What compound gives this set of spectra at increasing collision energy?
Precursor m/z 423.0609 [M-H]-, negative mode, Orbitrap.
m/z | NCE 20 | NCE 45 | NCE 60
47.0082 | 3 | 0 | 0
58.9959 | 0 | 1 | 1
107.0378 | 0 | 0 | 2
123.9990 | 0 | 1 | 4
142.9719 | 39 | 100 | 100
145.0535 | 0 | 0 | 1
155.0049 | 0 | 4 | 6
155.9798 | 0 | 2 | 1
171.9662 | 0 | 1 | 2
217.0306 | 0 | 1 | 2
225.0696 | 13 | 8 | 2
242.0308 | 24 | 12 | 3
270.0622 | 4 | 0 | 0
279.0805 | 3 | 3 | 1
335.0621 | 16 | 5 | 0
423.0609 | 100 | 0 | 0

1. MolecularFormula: C19H21ClN2O3S2
2. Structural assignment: c1cc(S(=O)(=O)N2CCCC2)ccc1NC(=O)C(C)Sc1ccc(Cl)cc1
3. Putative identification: 2-[(4-chlorophenyl)sulfanyl]-N-[4-(1-pyrrolidinylsulfonyl)phenyl]propanamide
